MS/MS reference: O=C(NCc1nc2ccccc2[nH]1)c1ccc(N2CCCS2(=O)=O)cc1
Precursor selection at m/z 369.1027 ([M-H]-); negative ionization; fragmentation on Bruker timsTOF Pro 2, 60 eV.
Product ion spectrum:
117.046: 100
130.052: 8
130.055: 3
146.070: 8
147.056: 68
172.050: 3
172.057: 4
277.109: 6
CCS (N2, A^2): 198.4
